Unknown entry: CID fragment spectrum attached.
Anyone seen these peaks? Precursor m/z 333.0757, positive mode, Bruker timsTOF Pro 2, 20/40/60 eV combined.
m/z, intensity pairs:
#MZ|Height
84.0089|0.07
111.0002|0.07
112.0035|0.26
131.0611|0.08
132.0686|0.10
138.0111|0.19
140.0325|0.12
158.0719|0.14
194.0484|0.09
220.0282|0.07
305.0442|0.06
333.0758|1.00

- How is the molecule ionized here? [M+H]+
- Calc. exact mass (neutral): 332.0676
- Major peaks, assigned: 194.0484 C9H9ClN3+, 158.0719 C9H8N3+, 112.0035 C4H2NO3+
- Give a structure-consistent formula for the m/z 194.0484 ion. C9H9ClN3+
- What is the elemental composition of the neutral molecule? C15H13ClN4O3
- Note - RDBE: 11
- Identify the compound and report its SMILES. CCOc1cc(C(=O)Nc2cnn(-c3ccccc3Cl)c2)on1
